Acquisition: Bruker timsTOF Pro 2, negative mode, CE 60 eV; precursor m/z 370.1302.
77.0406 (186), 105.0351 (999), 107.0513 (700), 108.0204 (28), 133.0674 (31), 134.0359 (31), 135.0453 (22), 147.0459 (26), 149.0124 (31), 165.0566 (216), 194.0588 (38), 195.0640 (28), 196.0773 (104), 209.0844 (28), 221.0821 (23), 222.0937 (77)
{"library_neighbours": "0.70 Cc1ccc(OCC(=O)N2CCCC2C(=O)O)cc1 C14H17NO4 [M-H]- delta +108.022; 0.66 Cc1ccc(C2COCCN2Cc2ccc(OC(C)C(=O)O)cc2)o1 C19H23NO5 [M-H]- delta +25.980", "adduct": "[M-H]-", "neutral_mass": "371.1369", "formula": "C20H21NO6", "fragments": "165.0566 C9H9O3-, 107.0513 C7H7O-, 105.0351 C7H5O-", "smiles": "COC(=O)Cc1ccc(OCC(=O)Nc2ccc3c(c2)OCCCO3)cc1"}
